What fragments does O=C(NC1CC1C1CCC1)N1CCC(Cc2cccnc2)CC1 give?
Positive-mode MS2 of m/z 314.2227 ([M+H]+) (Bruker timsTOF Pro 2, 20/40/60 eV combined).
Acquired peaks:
203.120;100 C12H15N2O+,
92.050;18 C6H6N+,
146.097;8 C10H12N+,
132.082;7 C9H10N+,
118.066;6 C8H8N+,
160.113;6 C11H14N+,
314.223;6 C19H28N3O+,
130.066;5 C9H8N+,
106.066;4 C7H8N+,
117.058;4 C8H7N+,
131.074;3 C9H9N+,
144.082;3 C10H10N+
